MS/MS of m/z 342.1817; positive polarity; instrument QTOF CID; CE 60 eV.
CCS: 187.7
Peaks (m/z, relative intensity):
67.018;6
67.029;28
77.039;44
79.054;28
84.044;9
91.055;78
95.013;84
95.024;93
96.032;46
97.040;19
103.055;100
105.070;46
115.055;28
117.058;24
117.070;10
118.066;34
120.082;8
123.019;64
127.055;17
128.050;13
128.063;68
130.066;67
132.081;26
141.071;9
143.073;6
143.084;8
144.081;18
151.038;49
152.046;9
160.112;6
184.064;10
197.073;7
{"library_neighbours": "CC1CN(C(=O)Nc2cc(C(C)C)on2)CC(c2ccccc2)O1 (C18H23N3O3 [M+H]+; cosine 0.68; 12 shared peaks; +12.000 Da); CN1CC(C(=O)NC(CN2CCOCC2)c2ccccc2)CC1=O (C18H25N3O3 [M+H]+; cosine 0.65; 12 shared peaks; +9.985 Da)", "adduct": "[M+H]+", "candidate_formulas": "C11H25ClFN7O2 (+0.6 ppm), C19H23N3O3 (+1.4 ppm), C13H29Cl2N5O (-1.4 ppm); 43 CHNOPSFCl formulas within 10 ppm", "formula": "C19H23N3O3", "diagnostic_ions": "91.055 = benzyl/tropylium, 77.039 = phenyl", "smiles": "CCCn1nc(C(=O)N2CC(C)OC(c3ccccc3)C2)ccc1=O"}
